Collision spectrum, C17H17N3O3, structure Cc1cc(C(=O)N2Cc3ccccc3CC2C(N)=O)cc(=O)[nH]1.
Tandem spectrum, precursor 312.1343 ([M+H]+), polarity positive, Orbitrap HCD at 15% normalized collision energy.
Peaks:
#1 136.0390   68 "C7H6NO2+"
#2 267.1123   1000 "C16H15N2O2+"
#3 295.1074   160 "C17H15N2O3+"
